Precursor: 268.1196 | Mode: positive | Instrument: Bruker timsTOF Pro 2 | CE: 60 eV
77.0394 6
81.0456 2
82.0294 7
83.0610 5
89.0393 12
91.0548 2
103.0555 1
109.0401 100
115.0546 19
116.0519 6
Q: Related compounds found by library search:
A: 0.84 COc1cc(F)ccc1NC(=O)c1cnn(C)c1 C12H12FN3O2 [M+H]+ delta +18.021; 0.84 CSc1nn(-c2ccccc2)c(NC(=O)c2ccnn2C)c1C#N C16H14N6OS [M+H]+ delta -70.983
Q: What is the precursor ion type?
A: [M+H]+
Q: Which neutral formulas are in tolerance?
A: C14H13N5O (+1.2 ppm), C12H18N3O2P (-5.0 ppm), C10H21NO5S (-6.4 ppm), C8H15F2N5O3 (-7.4 ppm); 16 CHNOPSFCl formulas within 10 ppm
Q: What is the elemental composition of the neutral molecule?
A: C14H13N5O
Q: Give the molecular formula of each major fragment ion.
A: 109.0401 C5H5N2O+, 83.0610 C4H7N2+, 77.0394 C6H5+
Q: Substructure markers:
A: 77.0394 = phenyl
Q: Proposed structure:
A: Cn1cc(C(=O)Nc2cc(-c3ccccc3)n[nH]2)cn1
Q: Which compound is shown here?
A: 1-methyl-N-(3-phenyl-1H-pyrazol-5-yl)-1H-pyrazole-4-carboxamide
